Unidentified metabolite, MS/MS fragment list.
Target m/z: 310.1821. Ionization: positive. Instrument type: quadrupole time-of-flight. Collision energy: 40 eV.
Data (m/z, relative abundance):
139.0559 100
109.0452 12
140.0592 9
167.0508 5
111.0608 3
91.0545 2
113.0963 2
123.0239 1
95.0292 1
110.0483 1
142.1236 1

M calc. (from [M+H]+): 310.1821 - 1.0073 = 309.1748 Da
Formula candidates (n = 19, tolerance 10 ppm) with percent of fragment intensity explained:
C10H24FN7OS +0.4 ppm, 15%
C17H24FNO3 +2.6 ppm, 93%
C9H23N7O5 -4.0 ppm, 78%
C15H21F2N5 -5.4 ppm, 14%
C20H23NO2 +6.3 ppm, 81%
Unlike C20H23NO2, C17H24FNO3 can explain m/z 109.0452, namely as C7H6F+.
The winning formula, C17H24FNO3, shows a +2.6 ppm deviation and RDBE 6.
Going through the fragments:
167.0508 C9H8FO2+, loss of C8H17NO
139.0559 C8H8FO+, loss of C9H17NO2
109.0452 C7H6F+, loss of C10H19NO3; fluorobenzyl
Interpreted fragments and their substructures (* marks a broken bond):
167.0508 *C(C(=O)OC)c1ccc(F)cc1
139.0559 *C(=O)C(*)c1ccc(F)cc1
109.0452 *C(*)c1ccc(F)cc1
The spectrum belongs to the C17H24FNO3 compound COC(=O)C(c1ccc(F)cc1)N(C)CCC1CCOCC1.
